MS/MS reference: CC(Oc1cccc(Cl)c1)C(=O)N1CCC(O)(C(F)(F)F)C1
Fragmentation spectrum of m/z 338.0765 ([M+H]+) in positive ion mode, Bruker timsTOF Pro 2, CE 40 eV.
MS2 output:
strong (>30%): 142.0871 [C7H12NO2+] 155.0268 182.0795 [C7H11F3NO+] 211.0816 [C8H12F3NO2+]
medium (5-30%): 91.0548 98.0606 [C5H8NO+] 99.0686 [C5H9NO+] 156.0637 [C5H9F3NO+] 182.0427 [C6H7F3NO2+] 194.0791 [C8H11F3NO+] 210.0739 [C8H11F3NO2+]
